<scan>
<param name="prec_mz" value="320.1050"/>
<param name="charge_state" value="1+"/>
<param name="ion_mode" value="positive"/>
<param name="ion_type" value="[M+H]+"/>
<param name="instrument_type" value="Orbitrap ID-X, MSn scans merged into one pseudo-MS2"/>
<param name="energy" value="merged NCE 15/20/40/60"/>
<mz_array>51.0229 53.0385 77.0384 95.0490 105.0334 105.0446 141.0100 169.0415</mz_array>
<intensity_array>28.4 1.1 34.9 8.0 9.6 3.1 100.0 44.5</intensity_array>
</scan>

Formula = C17H18ClNO3
Precursor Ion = C17H19ClNO3+
Fragments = 169.0415 C9H10ClO+, 141.0100 C7H6ClO+, 105.0334 C7H5O+, 95.0490 C6H7O+, 77.0384 C6H5+
Diagnostic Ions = 105.0334 = benzoyl, 77.0384 = phenyl
Smiles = CCOc1ccc(CNCc2ccc(C(=O)O)cc2)cc1Cl
